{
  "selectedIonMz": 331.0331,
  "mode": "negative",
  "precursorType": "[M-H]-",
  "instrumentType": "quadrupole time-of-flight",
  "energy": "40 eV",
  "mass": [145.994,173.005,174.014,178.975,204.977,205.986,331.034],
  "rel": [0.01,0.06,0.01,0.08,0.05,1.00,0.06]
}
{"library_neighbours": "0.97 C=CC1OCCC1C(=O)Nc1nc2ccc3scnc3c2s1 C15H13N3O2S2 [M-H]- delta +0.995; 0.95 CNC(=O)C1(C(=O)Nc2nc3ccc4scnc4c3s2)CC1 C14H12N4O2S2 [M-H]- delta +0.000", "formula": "C14H12N4O2S2", "precursor_ion": "C14H11N4O2S2-", "rdbe": "11", "groups": "amide; lactam; benzene ring; thiazole", "smiles": "CN1CC(C(=O)Nc2nc3ccc4scnc4c3s2)CC1=O"}
